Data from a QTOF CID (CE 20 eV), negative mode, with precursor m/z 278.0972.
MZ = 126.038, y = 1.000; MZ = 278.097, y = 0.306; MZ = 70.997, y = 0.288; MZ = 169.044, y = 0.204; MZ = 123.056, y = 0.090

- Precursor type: [M-H]-
- Monoisotopic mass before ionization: 279.1041
- Formula: C13H17N3O2S
- Lost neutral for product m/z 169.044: C6H7NO
- What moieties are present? amide; thiazole
- Candidate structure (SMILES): CCc1nc(C)c(C(=O)NCc2c(C)noc2C)s1
